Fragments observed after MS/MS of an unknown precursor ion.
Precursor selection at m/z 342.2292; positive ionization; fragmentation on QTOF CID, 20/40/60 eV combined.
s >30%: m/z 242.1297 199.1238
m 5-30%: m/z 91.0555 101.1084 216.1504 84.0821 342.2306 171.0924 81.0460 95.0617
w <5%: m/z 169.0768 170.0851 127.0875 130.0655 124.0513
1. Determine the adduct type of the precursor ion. [M+H]+
2. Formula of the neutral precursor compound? C19H27N5O
3. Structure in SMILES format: O=C(NCc1nccn1CCCc1ccccc1)NCC1CCCN1
4. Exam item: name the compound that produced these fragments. 1-{[1-(3-phenylpropyl)-1H-imidazol-2-yl]methyl}-3-[(pyrrolidin-2-yl)methyl]urea
